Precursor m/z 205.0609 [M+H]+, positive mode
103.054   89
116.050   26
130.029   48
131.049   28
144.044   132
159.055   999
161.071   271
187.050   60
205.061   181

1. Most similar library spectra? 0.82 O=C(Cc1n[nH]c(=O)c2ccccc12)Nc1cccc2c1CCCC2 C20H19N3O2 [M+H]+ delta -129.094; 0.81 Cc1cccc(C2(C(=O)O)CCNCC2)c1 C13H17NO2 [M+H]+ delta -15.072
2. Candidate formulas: C10H8N2O3 (+0.6 ppm), C8H10F2N2S (+1.7 ppm), C5H11F3N2OS (-3.9 ppm), C5H9ClN6O (+4.8 ppm); 7 CHNOPSFCl formulas within 5 ppm
3. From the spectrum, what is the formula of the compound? C10H8N2O3
4. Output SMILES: c1(CC(=O)O)n[nH]c(=O)c2ccccc12
5. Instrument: Orbitrap ID-X
6. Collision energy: 30% (normalized)
